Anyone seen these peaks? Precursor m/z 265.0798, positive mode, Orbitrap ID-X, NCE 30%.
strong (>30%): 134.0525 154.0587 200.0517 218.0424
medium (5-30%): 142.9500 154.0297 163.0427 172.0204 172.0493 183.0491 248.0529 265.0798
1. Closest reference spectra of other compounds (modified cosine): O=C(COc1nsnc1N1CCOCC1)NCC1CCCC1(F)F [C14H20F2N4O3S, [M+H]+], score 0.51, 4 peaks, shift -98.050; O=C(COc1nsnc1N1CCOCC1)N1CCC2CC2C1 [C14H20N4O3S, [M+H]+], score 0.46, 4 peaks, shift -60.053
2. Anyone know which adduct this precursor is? [M+H]+
3. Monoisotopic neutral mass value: 264.0722
4. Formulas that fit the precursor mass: C10H11F3N2O3 (+1.3 ppm), C15H14ClFO (+3.0 ppm), C5H12ClF3N6O (+4.6 ppm), C7H13ClN6O3 (-4.7 ppm); 17 CHNOPSFCl formulas within 5 ppm
5. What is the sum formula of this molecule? C10H11F3N2O3
6. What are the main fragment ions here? 248.0529 C10H9F3NO3+; 218.0424 C9H7F3NO2+; 200.0517 C9H8F2NO2+; 183.0491 C9H7F2NO+; 172.0493 C9H7F3+; 154.0297 C7H5FNO2+
7. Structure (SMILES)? CC(N)(c1cc([N+](=O)[O-])ccc1F)C(F)(F)CO
